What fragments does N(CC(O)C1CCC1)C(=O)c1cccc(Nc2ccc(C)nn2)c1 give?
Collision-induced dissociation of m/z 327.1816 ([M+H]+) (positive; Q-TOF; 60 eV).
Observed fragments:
mz <- c(184.0878, 183.0798, 182.0727, 169.0645, 168.0596, 156.0691, 155.0617, 143.0615, 142.0540, 130.0657, 116.0502, 92.0501)
intensity <- c(98, 35, 9, 30, 13, 100, 27, 60, 24, 10, 29, 15)
CCS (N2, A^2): 192.8
